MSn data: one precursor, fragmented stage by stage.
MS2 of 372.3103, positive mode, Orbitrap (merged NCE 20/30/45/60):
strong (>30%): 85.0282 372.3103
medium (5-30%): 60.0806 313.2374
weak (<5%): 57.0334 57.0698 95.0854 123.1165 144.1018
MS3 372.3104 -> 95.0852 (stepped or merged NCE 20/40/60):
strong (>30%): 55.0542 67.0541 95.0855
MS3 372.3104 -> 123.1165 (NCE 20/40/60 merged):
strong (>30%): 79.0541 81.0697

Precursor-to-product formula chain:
C21H42NO4+ -(C14H31NO4)-> C7H11+
C21H42NO4+ -(C12H27NO4)-> C9H15+
Q: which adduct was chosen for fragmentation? [M]+. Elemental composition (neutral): C21H42NO4+. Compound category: Quaternary ammonium salts. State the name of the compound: Tetradecanoylcarnitine. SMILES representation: CCCCCCCCCCCCCC(=O)OC(CC(=O)O)C[N+](C)(C)C. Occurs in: Homo sapiens.
